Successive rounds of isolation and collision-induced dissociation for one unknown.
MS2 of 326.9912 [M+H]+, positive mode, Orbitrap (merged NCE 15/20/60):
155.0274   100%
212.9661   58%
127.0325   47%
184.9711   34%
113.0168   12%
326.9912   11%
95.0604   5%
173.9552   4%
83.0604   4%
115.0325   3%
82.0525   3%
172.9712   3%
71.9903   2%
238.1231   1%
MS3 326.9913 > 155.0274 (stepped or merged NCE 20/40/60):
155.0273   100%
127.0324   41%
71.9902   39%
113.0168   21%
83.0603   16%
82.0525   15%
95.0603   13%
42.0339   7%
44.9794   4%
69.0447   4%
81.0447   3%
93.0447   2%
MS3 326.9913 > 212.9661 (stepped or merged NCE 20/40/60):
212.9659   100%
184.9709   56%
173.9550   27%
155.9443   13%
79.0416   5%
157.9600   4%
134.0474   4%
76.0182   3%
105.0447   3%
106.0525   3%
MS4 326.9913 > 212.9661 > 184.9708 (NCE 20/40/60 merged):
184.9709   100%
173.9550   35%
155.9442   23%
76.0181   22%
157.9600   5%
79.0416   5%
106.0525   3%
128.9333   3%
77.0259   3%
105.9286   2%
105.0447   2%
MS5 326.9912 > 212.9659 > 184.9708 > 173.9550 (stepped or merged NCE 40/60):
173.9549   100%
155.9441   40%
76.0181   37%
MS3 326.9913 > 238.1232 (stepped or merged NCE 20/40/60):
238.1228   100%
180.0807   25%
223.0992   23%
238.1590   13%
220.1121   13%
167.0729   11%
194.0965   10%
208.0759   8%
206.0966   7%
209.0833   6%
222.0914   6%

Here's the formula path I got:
C11H12BrN4OS+ -(C5H5BrN2)-> C6H7N2OS+
C11H12BrN4OS+ -(C4H6N2S)-> C7H6BrN2O+ -(CO)-> C6H6BrN2+
Question: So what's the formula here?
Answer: C11H11BrN4OS
Question: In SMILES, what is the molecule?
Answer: Cn1ccnc1SCC(=O)Nc1ccc(Br)cn1
